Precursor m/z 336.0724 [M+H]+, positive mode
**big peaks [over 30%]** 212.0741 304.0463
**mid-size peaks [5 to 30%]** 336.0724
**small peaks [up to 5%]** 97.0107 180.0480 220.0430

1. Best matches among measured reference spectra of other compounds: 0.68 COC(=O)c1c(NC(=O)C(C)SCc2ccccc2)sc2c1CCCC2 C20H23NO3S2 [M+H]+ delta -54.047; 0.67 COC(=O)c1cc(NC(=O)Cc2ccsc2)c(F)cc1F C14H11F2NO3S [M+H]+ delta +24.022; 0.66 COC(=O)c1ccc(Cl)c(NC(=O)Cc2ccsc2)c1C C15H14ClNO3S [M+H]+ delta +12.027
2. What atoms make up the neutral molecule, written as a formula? C16H17NO3S2
3. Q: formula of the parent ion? C16H18NO3S2+
4. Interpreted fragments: 304.0463 C15H14NO2S2+, 212.0741 C10H14NO2S+, 97.0107 C5H5S+
5. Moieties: ester, amide, methoxy, thiophene
6. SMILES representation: COC(=O)c1c(NC(=O)Cc2cccs2)sc2c1CCCC2
7. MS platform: Orbitrap ID-X
8. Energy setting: 20% (normalized)
